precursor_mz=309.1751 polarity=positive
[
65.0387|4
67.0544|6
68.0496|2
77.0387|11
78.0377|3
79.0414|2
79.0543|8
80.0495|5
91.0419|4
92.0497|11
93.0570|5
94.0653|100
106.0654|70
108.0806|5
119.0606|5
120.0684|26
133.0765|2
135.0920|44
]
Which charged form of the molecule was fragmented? [M+H]+
Give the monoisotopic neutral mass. 308.1671
Write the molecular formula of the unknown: C15H24N4OS
Determine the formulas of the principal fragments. 135.0920 C8H11N2+; 120.0684 C7H8N2+; 119.0606 C7H7N2+; 106.0654 C7H8N+; 94.0653 C6H8N+; 92.0497 C6H6N+; 77.0387 C6H5+; 67.0544 C5H7+
Neutral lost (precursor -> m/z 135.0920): C7H14N2OS
Groups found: urea, thioether, pyridine
Write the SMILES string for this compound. CSC1CCC(NC(=O)NCc2cccc(N(C)C)n2)C1
Which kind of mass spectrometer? Bruker timsTOF Pro 2
Energy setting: 60 eV
CCS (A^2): 177.3
